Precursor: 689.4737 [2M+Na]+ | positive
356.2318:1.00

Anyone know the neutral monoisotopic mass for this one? 333.2416
What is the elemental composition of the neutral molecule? C19H31N3O2
Precursor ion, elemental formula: C38H62N6NaO4+
MS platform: Bruker timsTOF Pro 2
Which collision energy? 20 eV
CCS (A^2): 258.8
